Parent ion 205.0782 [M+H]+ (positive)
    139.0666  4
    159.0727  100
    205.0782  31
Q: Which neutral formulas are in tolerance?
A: C8H10F2N2O2 (-0.5 ppm), C13H13Cl (+1.7 ppm), C10H14ClFO (-3.9 ppm); 4 CHNOPSFCl formulas within 5 ppm
Q: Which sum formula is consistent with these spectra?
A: C8H10F2N2O2
Q: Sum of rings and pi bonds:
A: 4
Q: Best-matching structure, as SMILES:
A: Cc1cc(C(F)F)nn1C(C)C(=O)O
Q: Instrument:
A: Orbitrap ID-X
Q: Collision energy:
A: NCE 20
